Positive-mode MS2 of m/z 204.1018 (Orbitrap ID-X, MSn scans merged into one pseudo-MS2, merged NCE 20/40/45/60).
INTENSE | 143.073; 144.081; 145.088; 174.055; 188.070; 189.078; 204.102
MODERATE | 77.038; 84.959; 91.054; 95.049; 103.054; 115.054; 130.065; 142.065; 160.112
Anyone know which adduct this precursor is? [M+H]+
MolecularFormula: C12H13NO2
Functional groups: carboxylic acid, benzene ring, indole
2D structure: CCc1cccc2c(CC(=O)O)c[nH]c12
